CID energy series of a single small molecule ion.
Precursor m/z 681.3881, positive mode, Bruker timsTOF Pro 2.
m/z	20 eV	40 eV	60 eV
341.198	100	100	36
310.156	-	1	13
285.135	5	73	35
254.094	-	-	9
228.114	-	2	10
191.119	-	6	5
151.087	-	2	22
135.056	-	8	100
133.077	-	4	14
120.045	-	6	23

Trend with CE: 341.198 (C19H25N4O2+) dominant early, 135.056 (C7H7N2O+) dominant late.
1. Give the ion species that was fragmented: [2M+H]+
2. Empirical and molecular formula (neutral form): C19H24N4O2
3. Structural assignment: CNC(=O)c1ccc(NC(=O)c2cc(C3CC3)n(C(C)(C)C)n2)cc1
